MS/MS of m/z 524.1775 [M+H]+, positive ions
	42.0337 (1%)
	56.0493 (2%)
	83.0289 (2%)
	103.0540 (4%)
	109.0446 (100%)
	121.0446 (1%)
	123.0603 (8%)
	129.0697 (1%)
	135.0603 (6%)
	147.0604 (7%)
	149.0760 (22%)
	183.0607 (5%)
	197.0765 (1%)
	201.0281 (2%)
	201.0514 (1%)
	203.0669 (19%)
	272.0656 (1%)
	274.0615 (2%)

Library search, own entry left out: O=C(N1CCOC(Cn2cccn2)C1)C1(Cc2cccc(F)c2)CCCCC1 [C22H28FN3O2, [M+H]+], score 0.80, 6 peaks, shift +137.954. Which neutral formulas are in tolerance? C28H27ClF5NO (+0.2 ppm), C31H23F2N3O3 (-1.0 ppm), C18H28ClF6N7S (-3.3 ppm); 211 CHNOPSFCl formulas within 5 ppm. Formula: C28H27ClF5NO. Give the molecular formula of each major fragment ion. 203.0669 C13H9F2+, 149.0760 C10H10F+, 147.0604 C10H8F+, 123.0603 C8H8F+, 109.0446 C7H6F+. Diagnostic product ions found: 109.0446 = fluorobenzyl. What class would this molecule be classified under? Benzene and substituted derivatives / Diphenylmethanes. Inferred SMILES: OC1(c2ccc(Cl)c(C(F)(F)F)c2)CCN(CCCC(c2ccc(F)cc2)c2ccc(F)cc2)CC1. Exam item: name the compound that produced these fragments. Penfluridol. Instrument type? Orbitrap ID-X. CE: 60% (normalized).
